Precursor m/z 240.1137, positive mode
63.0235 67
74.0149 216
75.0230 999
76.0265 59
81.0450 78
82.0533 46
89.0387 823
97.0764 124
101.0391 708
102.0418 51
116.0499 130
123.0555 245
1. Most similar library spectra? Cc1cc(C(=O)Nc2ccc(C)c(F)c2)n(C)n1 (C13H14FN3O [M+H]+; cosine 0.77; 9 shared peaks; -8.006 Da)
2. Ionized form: [M+H]+
3. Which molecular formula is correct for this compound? C14H13N3O
4. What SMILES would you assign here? C#Cc1cccc(NC(=O)c2cc(C)nn2C)c1
5. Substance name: N-(3-ethynylphenyl)-1,3-dimethyl-1H-pyrazole-5-carboxamide
6. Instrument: Bruker timsTOF Pro 2
7. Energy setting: 60 eV
8. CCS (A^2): 160.8
